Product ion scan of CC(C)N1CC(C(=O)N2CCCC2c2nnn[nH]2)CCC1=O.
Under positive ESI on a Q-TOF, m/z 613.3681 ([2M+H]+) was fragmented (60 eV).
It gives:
+++ (over 30%): 70.066 [C4H8N+], 98.061 [C5H8NO+], 140.108 [C8H14NO+], 168.103 [C9H14NO2+], 236.116 [C10H14N5O2+], 237.160 [C13H21N2O2+], 307.188 [C14H23N6O2+] | ++ (5 to 30%): 72.081 [C4H10N+], 126.056 [C6H8NO2+], 166.087 [C9H12NO2+], 195.113 [C10H15N2O2+], 265.142 [C11H17N6O2+]
Collision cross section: 231.8
